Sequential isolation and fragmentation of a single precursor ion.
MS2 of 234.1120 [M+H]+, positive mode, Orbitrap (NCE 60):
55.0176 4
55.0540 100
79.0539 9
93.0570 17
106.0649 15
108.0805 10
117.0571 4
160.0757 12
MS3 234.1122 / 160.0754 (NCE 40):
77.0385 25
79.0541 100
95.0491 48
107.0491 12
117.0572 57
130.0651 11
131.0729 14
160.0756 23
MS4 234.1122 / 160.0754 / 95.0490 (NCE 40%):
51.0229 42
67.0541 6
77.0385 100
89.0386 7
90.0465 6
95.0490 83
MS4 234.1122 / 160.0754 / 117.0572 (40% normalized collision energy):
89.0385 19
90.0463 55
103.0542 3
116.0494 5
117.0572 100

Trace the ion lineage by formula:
C13H16NO3+, minus C3H6O2 gives C10H10NO+, minus C4H3N gives C6H7O+
C13H16NO3+, minus C3H6O2 gives C10H10NO+, minus C2H3O gives C8H7N+
{"formula": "C13H15NO3", "smiles": "Cc1ccc(NC(=O)C2CCC2)cc1C(=O)O"}
